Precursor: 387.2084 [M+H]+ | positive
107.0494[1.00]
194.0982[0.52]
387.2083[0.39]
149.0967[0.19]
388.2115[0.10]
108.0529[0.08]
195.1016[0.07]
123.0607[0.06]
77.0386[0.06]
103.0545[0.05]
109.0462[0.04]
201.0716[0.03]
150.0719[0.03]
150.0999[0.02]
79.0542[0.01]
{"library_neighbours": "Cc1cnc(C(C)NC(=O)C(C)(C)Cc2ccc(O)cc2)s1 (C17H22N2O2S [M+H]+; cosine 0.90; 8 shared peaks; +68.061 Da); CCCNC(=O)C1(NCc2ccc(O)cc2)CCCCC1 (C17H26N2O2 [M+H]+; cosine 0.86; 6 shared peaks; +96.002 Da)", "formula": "C22H27FN2O3", "rdbe": "10", "smiles": "CC(C)Oc1ccc(CNC(=O)C(c2ccccc2F)N2CCOCC2)cc1", "name": "2-(2-fluorophenyl)-2-(morpholin-4-yl)-N-{[4-(propan-2-yloxy)phenyl]methyl}acetamide", "instrument": "Bruker timsTOF Pro 2", "collision_energy": "20/40/60 eV combined", "ccs": "199.2"}
